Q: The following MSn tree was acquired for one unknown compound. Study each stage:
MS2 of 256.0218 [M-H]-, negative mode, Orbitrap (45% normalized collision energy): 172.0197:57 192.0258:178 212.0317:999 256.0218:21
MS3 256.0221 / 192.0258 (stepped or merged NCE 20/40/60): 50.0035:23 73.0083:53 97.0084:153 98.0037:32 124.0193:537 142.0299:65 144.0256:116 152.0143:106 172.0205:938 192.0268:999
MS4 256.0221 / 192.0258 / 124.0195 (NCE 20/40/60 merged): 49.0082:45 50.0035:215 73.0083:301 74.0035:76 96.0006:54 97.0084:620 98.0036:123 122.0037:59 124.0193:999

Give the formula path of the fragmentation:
C11H5F3NO3-, minus CHFO2 gives C10H4F2NO-, minus CH2F2O gives C9H2N-
Formula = C11H6F3NO3
Smiles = O=C(O)c1c[nH]c2c(C(F)(F)F)cccc2c1=O
